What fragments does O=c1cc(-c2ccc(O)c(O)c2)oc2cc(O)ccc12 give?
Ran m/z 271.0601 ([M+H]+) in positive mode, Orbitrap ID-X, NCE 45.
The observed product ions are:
81.0334 4.5
105.0334 10.0
107.0491 4.7
135.0441 5.3
137.0233 100.0
141.0699 14.9
149.0234 3.7
159.0805 3.6
161.0234 11.6
169.0650 21.0
173.0600 4.4
181.0650 8.2
187.0755 8.7
197.0598 41.2
200.0470 5.4
201.0547 9.6
215.0705 44.2
225.0549 58.9
253.0496 13.4
271.0604 12.5
